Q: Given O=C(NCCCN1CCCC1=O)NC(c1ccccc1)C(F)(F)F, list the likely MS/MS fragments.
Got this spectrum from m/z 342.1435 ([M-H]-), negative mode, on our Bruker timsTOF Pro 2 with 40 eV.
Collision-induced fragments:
68.9982, 12.6
102.0338, 28.4 (C7H4N-)
134.0397, 100.0 (C8H5FN-)
Ion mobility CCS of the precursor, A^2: 176.2
